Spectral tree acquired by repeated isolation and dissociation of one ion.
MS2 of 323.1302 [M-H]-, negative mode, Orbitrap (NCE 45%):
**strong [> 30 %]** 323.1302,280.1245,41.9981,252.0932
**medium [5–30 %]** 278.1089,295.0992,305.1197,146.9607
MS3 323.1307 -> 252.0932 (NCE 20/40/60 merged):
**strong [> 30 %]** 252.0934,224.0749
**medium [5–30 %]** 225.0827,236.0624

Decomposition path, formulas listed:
C18H16FN4O- -(C3H5NO)-> C15H11FN3-
formula: C18H17FN4O
smiles: NC(=O)c1cccc2[nH]c(-c3ccc(C4CCCN4)cc3F)nc12
